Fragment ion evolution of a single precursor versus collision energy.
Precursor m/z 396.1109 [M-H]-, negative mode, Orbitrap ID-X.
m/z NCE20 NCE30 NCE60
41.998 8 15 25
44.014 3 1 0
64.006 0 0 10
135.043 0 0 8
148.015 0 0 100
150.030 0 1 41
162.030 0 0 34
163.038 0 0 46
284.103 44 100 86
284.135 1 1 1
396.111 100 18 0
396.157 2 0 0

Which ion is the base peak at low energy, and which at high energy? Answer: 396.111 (C21H19ClN3O3-) and 148.015 (C6H2N3O2-), respectively.
1. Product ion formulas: 284.103 C15H14N3O3-; 163.038 C7H5N3O2-; 162.030 C7H4N3O2-; 150.030 C6H4N3O2-; 148.015 C6H2N3O2-; 64.006 C3N2-; 41.998 CNO-
2. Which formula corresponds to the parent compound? C21H20ClN3O3
3. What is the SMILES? COc1ccc(CCN2CC3=C(C2=O)C(c2ccccc2Cl)NC(=O)N3)cc1
